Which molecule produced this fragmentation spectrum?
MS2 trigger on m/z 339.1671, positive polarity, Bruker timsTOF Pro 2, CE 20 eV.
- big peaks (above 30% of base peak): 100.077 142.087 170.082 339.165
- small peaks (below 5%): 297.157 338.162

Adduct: [M+H]+
Formula: C15H22N4O5
Groups: amide; methoxy; pyrrolidine
Smiles: C1C(OC)CC(C(=O)N2CC(OCc3nc(C)no3)C2)N1C(C)=O
